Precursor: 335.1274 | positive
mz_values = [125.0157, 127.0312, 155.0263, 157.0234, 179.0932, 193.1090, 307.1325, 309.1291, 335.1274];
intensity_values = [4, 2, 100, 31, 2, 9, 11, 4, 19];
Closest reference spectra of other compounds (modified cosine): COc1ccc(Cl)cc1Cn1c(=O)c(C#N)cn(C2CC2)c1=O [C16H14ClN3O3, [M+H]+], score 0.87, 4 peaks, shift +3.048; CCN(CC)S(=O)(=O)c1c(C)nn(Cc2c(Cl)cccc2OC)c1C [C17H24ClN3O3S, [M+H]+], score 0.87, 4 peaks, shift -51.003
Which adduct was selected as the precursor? [M+H]+
What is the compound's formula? C16H19ClN4O2
Which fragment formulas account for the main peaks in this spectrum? 307.1325 C15H20ClN4O+, 193.1090 C9H13N4O+, 155.0263 C8H8ClO+, 125.0157 C7H6Cl+
Fingerprint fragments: 125.0157 = chlorobenzyl
Q: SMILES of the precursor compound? COc1cccc(Cl)c1CN1CCN(c2cnn(C)c2)C(=O)C1
Instrument: Bruker timsTOF Pro 2
Collision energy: 20 eV
Collision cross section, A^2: 179.4
